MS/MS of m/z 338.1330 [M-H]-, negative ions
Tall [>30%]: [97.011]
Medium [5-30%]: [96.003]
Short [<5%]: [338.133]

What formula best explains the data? C19H21N3OS
Parent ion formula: C19H20N3OS-
What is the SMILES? O=C(NC1C2CCC1Cc1ccccc1C2)c1snnc1C1CC1
Which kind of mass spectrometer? Bruker timsTOF Pro 2
Collision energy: 20 eV
Collision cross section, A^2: 195.2
